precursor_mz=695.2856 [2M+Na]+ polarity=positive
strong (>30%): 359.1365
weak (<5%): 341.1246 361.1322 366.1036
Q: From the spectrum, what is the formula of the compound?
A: C20H20N2O3
Q: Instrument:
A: Bruker timsTOF Pro 2
Q: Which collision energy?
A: 40 eV
Q: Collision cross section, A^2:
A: 257.3
